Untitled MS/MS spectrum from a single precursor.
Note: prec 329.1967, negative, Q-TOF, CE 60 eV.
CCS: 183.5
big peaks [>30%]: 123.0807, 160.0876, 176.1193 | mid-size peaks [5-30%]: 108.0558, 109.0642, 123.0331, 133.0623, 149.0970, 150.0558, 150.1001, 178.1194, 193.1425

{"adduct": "[M-H]-", "formula": "C18H26N4O2", "smiles": "CCCc1occc1C(=O)N1CCCCC1c1n[nH]c(C(C)C)n1"}
